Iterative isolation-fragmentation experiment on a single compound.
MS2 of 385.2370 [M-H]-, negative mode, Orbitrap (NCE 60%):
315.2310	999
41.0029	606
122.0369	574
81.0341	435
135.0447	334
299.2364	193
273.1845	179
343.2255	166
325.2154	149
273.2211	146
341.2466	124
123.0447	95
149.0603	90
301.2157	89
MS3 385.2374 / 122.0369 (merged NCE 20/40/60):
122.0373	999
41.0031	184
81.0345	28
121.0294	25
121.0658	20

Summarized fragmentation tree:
C24H33O4-, minus C17H27O2 gives C7H6O2-
FORMULA: C24H34O4
CLASS: Benzenoids > Phenols > Benzenediols
SMILES: Oc1cc(O)cc(CCCCCCCCCCCCc2cc(O)cc(O)c2)c1
